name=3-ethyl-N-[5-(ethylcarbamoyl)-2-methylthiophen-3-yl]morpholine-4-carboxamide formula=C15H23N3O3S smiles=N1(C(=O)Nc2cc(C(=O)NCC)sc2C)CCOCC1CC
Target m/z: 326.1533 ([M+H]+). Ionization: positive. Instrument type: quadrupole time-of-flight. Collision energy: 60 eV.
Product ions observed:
dominant [>30%]	165.9962 [C7H4NO2S+] 110.0064 [C5H4NS+] 70.0289 [C3H4NO+]
intermediate [5-30%]	138.0009 [C6H4NOS+] 112.0221 [C5H6NS+] 97.0115 [C5H5S+] 88.0397 [C3H6NO2+] 72.0447 [C3H6NO+]
CCS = 184.2
